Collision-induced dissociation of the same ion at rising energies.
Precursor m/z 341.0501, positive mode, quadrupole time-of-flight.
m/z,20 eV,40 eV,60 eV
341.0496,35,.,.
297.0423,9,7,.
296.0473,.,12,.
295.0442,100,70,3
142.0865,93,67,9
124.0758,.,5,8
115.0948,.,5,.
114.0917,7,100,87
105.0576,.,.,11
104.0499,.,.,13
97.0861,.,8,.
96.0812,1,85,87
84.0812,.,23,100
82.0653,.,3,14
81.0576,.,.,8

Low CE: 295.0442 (C13H16BrN2O+) most intense. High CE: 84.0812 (C5H10N+) most intense.
1. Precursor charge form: [M+H]+
2. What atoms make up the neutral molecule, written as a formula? C14H17BrN2O3
3. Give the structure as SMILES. N(C(=O)CN1CCCC1(C)C(=O)O)c1ccc(Br)cc1
